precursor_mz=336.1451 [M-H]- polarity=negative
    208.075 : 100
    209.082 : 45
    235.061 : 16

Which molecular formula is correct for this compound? C18H19N5O2
Main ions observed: 235.061 C13H7N4O-; 209.082 C12H9N4-; 208.075 C12H8N4-
Structure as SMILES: NC1(C(=O)Nc2ccc3nc(-c4ccccn4)[nH]c3c2)CCOCC1
Instrument: Orbitrap ID-X
CE: 60% (normalized)
